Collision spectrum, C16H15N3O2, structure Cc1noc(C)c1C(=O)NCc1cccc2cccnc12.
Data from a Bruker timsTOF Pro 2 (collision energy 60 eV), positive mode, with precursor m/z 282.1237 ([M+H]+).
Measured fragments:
{"mz_array": [82.030,89.040,114.046,115.055,116.052,140.051,141.058,142.066], "intensity_array": [12,7,4,53,30,6,65,100], "ion": ["C4H4NO+","","","","","C10H6N+","C10H7N+","C10H8N+"]}
Collision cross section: 165.2
